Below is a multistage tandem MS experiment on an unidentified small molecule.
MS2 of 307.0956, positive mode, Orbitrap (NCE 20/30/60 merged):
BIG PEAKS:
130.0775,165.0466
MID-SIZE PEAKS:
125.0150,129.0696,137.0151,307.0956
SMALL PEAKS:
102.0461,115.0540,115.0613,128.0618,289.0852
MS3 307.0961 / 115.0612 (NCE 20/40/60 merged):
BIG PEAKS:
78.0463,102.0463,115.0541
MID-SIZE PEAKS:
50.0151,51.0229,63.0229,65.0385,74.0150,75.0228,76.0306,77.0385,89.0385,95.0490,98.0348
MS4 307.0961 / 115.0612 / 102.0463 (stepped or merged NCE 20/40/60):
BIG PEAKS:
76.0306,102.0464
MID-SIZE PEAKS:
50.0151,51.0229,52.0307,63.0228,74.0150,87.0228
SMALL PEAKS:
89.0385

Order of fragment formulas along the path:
C14H16ClN4O2+, minus C11H9ClO gives C3H7N4O+
ADDUCT	[M+H]+
FORMULA	C14H15ClN4O2
SMILES	O=C(NCc1n[nH]c(=O)[nH]1)C1(c2cccc(Cl)c2)CCC1
